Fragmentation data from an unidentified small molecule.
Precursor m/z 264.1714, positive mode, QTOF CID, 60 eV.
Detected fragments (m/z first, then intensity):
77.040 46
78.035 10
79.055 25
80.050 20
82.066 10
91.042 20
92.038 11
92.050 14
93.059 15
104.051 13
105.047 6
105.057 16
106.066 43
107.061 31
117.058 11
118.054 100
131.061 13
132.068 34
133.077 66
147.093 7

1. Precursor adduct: [M+H]+
2. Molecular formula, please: C14H21N3O2
3. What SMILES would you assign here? CCOC1CC(N(C)c2ccnc(C(=O)NC)c2)C1
4. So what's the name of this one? 4-[(3-ethoxycyclobutyl)(methyl)amino]-N-methylpyridine-2-carboxamide
